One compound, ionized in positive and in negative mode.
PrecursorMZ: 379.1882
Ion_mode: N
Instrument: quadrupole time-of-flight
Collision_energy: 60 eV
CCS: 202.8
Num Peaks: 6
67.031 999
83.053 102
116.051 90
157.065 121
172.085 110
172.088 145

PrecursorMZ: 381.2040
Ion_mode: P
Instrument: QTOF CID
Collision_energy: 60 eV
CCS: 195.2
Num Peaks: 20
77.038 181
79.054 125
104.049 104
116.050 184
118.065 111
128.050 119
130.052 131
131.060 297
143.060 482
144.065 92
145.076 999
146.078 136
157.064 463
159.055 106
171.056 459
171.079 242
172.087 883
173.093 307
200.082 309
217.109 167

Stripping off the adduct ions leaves 380.1955 from 379.1882 as [M-H]-, 380.1967 from 381.2040 as [M+H]+.
1. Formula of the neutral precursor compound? C20H24N6O2
2. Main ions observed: from the [M+H]+ precursor, 200.082 C11H10N3O+; 172.087 C10H10N3+; 171.056 C10H7N2O+; 145.076 C9H9N2+; 143.060 C9H7N2+
3. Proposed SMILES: OC1CC(Cn2cccn2)CC1NC(=O)c1ccc2c(N(C)C)ncnc2c1
4. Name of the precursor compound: rac-4-(dimethylamino)-N-[(1R,2R)-2-hydroxy-4-[(1H-pyrazol-1-yl)methyl]cyclopentyl]quinazoline-7-carboxamide
